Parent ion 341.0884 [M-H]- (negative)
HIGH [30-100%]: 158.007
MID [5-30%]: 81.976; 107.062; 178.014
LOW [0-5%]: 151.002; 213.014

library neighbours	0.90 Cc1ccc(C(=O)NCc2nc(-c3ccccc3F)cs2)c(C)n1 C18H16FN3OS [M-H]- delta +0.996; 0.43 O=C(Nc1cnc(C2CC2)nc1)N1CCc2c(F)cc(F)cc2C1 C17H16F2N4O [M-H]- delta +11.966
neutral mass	342.0951
candidate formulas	C10H15N8O4P (+0.8 ppm), C17H15FN4OS (+1.8 ppm), C9H19F4N2O5P (-3.2 ppm), C11H17F3N4O3S (-4.9 ppm), C20H14N4S (+5.1 ppm); 88 CHNOPSFCl formulas within 10 ppm
formula	C17H15FN4OS
fragments	178.014 C9H5FNS-; 158.007 C9H4NS-; 107.062 C6H7N2-; 81.976 C3NS-
smiles	Cc1ncc(C(=O)NCc2nc(-c3ccccc3F)cs2)c(C)n1
instrument	Bruker timsTOF Pro 2
collision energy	40 eV
ccs	185.8
